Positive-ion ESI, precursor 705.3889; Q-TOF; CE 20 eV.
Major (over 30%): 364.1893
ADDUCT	[2M+Na]+
FORMULA	C21H27NO3
FRAGMENTS	364.1893 C21H27NNaO3+
